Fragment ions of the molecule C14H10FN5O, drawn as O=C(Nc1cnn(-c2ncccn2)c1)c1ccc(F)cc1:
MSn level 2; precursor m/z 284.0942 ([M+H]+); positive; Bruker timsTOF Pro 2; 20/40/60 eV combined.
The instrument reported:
moz 74.0157; height 48
moz 75.0234; height 121
moz 95.0299; height 672
moz 122.0404; height 25
moz 123.0249; height 789
moz 189.0451; height 38
moz 284.0951; height 1000
Ion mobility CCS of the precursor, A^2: 163.1
